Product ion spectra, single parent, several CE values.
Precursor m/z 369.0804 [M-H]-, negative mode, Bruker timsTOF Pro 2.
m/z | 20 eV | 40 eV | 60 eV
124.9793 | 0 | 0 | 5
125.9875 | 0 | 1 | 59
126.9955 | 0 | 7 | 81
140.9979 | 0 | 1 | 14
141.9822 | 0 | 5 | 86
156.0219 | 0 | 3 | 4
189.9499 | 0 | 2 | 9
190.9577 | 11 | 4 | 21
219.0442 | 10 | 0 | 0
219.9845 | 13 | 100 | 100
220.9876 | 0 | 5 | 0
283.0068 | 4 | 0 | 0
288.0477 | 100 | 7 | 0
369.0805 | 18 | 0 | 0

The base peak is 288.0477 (C12H15ClNO3S-) when the collision energy is low and 219.9845 (C7H7ClNO3S-) when it is high.
For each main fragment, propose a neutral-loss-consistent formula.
288.0477 C12H15ClNO3S-; 219.9845 C7H7ClNO3S-; 190.9577 C6H4ClO3S-; 126.9955 C6H4ClO-
Neutral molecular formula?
C15H19ClN4O3S
SMILES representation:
CN(Cc1nnc[nH]1)S(=O)(=O)c1cc(Cl)ccc1OCCC1CC1
